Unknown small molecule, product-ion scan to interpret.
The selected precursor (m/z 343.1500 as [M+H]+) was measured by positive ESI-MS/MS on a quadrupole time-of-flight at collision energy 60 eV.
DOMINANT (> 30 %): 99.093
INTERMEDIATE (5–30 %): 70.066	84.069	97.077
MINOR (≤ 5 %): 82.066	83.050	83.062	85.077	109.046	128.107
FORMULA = C16H23FN2O3S
SMILES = Cc1cc(F)cc(S(=O)(=O)N2CCN(CC3CCOC3)CC2)c1
NAME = 1-(3-fluoro-5-methylbenzenesulfonyl)-4-[(oxolan-3-yl)methyl]piperazine
